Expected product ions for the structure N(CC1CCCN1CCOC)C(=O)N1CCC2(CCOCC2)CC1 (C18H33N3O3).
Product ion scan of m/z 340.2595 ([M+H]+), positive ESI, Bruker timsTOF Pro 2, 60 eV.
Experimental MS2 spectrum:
153.103 999
127.087 288
110.097 278
142.123 251
97.089 239
82.066 194
84.082 167
125.072 145
